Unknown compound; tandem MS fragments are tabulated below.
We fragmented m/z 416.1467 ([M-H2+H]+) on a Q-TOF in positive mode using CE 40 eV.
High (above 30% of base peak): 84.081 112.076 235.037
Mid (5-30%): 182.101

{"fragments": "235.037 C11H11N2S2+, 112.076 C6H10NO+, 84.081 C5H10N+", "formula": "C21H27N3O2S2", "smiles": "CCCC(=O)N1CCCC(C(=O)N2CCc3sc(-c4csc(C)n4)cc3C2)C1"}
